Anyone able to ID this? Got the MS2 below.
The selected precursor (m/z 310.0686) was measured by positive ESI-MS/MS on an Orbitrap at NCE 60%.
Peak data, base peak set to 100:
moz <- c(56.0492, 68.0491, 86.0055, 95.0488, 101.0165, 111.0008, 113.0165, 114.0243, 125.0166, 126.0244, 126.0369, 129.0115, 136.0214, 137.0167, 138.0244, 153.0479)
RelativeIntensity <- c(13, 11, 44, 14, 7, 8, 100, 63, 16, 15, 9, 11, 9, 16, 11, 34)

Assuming [M+H]+, subtracting the adduct gives 310.0686 - 1.0073 = 309.0613 Da for the neutral.
How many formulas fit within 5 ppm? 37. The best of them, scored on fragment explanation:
C10H16FN3O3S2 -1.3 ppm, 100%
C11H9F2N7S +1.6 ppm, 94%
C8H10F3N7OS -2.1 ppm, 100%
C13H15N3O2S2 +2.4 ppm, 100%
Candidate C13H15N3O2S2 preferred (+2.4 ppm, RDBE 8); candidates such as C10H16FN3O3S2 achieve the same coverage only with more heteroatom kinds.
The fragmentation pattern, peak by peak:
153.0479 C7H9N2S+, loss of C6H7NO2S
137.0167 C6H5N2S+, loss of C7H11NO2S
126.0244 C5H6N2S+, loss of C8H10NO2S
125.0166 C5H5N2S+, loss of C8H11NO2S
114.0243 C4H6N2S+, loss of C9H10NO2S
113.0165 C4H5N2S+, loss of C9H11NO2S
86.0055 C3H4NS+, loss of C10H12N2O2S
These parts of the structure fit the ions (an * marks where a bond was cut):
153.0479 *C1CCN(c2nccs2)C1
137.0167 *CCN(C*)c1nccs1
86.0055 *c1nccs1
Compound: O=S(=O)(NC1CCN(c2nccs2)C1)c1ccccc1; Formula: C13H15N3O2S2
